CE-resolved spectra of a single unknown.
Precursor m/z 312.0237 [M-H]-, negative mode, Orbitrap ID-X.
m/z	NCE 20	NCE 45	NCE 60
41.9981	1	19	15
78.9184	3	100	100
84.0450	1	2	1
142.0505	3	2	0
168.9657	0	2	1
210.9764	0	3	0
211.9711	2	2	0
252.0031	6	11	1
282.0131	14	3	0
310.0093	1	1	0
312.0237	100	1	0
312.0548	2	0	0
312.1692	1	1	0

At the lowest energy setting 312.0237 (C13H15BrNO3-) is the base peak; at the highest, 78.9184 (Br-) is.
1. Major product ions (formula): 282.0131 C12H13BrNO2-; 252.0031 C11H11BrNO-; 78.9184 Br-; 41.9981 CNO-
2. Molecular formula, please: C13H16BrNO3
3. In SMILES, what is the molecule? c1ccc(C(=O)NC2(CO)CCOC2)c(C)c1Br
